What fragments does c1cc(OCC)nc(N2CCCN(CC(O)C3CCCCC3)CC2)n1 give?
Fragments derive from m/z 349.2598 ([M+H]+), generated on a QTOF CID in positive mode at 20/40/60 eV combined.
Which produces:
Dominant (above 30% of base peak): 124.0516 [C5H6N3O+], 152.0827 [C7H10N3O+], 180.1138 [C9H14N3O+], 349.2601 [C19H33N4O2+]
Intermediate (5-30%): 72.0812 [C4H10N+], 82.0294 [C4H4NO+], 95.0247 [C4H3N2O+], 164.0829 [C8H10N3O+], 166.0984 [C8H12N3O+], 178.0982 [C9H12N3O+], 184.1702 [C11H22NO+], 208.1449 [C11H18N3O+]
